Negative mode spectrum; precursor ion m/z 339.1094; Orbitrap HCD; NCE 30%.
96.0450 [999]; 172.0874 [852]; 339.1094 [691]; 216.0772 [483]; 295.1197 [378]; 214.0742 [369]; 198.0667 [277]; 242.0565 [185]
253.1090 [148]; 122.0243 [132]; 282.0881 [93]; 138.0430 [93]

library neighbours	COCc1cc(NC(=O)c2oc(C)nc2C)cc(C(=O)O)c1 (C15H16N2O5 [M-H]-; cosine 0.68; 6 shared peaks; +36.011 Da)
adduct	[M-H]-
neutral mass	340.1172
candidate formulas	C15H24ClF2O2P (-1.1 ppm), C17H16N4O4 (-1.4 ppm), C10H22ClN6O3P (-3.8 ppm); 38 CHNOPSFCl formulas within 5 ppm
formula	C17H16N4O4
rdbe	12
smiles	N(C(=O)c1c(C)noc1C)c1cccc(-n2ncc(C(=O)O)c2C)c1
